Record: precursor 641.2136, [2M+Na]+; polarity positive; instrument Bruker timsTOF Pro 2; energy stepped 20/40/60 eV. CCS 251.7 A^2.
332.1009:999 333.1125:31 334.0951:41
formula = C12H18F3N3OS
rdbe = 4
